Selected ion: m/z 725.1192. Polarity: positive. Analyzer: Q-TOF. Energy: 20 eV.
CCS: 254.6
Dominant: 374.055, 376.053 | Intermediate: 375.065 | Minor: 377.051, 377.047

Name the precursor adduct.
[2M+Na]+
Predicted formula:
C20H14ClNO3
Key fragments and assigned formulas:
374.055 C20H14ClNNaO3+
